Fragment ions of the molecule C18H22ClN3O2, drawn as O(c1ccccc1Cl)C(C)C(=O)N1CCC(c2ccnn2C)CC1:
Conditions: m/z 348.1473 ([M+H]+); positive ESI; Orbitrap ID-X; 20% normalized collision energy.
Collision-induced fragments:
Dominant [> 30 %]: 348.1476
Intermediate [5–30 %]: 109.0760 / 155.0259 / 164.1184 / 166.1341 / 192.1497 / 220.1449 / 221.1528
Minor [≤ 5 %]: 84.0808 / 137.1075
